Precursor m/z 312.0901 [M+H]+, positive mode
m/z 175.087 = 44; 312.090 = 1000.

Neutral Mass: 311.0825
Candidate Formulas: C10H13F4N5S (+0.1 ppm), C12H11F2N5O3 (-0.6 ppm), C17H14ClN3O (+0.9 ppm), C9H17F4NO4S (+4.4 ppm), C7H15ClFN9S (-5.0 ppm); 28 CHNOPSFCl formulas within 5 ppm
Formula: C17H14ClN3O
Smiles: Cc1nc2ccc(NC(=O)c3ccc(Cl)cc3)cc2nc1C
Instrument: Orbitrap ID-X
Collision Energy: NCE 20
